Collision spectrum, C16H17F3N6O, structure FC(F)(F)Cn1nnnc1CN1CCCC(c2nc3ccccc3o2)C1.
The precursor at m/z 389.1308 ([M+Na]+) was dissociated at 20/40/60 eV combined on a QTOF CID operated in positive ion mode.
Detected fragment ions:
short, ≤ 5 % | 96.081 [C6H10N+] 121.061 132.045 [C8H6NO+] 133.052 252.111 321.110
medium, 5–30 % | 172.076 [C11H10NO+] 238.108 361.126
tall, > 30 % | 146.061 [C9H8NO+] 215.118 [C13H15N2O+] 389.132 [C16H17F3N6NaO+]
CCS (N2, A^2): 253.3
